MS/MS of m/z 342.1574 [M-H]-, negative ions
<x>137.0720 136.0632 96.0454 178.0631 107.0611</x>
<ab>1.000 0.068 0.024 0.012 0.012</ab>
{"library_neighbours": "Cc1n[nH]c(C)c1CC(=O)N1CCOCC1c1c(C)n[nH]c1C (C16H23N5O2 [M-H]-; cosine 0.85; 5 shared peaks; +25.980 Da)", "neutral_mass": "343.1644", "formula": "C17H21N5O3", "smiles": "CNC(=O)c1ccc(C(=O)N2CCOCC2c2c(C)n[nH]c2C)cn1", "name": "5-[3-(3,5-dimethyl-1H-pyrazol-4-yl)morpholine-4-carbonyl]-N-methylpyridine-2-carboxamide", "instrument": "Bruker timsTOF Pro 2", "collision_energy": "20 eV", "ccs": "186.5"}
